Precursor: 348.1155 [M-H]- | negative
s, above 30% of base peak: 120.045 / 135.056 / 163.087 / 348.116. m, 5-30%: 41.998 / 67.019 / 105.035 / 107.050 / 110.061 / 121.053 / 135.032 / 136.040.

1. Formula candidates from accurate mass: C17H17F2N3O3 (-2.9 ppm), C11H25ClFN3O4S (-3.0 ppm), C10H22F2N3O6P (+3.9 ppm), C15H16F5N3O (+4.1 ppm); 41 CHNOPSFCl formulas within 5 ppm
2. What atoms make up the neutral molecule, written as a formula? C17H17F2N3O3
3. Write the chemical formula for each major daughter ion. 163.087 C9H11N2O-, 135.056 C7H7N2O-, 120.045 C7H6NO-
4. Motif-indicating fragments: 41.998 = cyanate
5. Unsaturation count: 10
6. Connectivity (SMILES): CC(C(=O)Nc1cccc(OC(F)F)c1)n1nc2c(cc1=O)CCC2
7. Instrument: Orbitrap ID-X, MSn scans merged into one pseudo-MS2
8. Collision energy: NCE 20/30/40/60 merged
